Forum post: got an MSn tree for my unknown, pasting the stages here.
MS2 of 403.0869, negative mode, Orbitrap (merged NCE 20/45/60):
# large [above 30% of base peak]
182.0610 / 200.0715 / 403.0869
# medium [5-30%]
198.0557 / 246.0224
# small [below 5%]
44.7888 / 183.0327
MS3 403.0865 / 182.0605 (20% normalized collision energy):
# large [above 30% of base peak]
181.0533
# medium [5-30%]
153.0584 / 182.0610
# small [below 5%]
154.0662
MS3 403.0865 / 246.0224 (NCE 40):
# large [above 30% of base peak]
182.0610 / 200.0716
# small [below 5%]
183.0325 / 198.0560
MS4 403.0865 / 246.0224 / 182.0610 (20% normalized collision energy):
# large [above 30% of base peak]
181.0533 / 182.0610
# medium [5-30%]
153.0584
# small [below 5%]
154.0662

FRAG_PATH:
C21H15N4O3S-, minus C9H7N3 gives C12H8NO3S-, minus O2S gives C12H8NO-
Question: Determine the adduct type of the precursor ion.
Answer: [M-H]-
Question: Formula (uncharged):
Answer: C21H16N4O3S
Question: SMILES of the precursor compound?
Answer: CN1C(=O)c2cccc3c(S(=O)(=O)Nc4cc(-c5ccccc5)[nH]n4)ccc1c23
